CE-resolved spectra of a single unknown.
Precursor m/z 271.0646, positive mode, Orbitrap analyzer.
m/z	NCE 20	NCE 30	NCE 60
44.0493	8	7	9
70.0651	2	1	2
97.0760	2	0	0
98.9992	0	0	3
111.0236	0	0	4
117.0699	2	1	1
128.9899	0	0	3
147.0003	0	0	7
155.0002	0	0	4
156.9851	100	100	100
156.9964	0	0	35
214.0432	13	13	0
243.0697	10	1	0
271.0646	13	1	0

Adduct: [M+H]+
Fragments: 214.0432 C10H10ClFNO+, 156.9851 C7H3ClFO+
Formula: C12H12ClFN2O2
Smiles: O=C1CN(C(=O)c2cccc(F)c2Cl)CCCN1
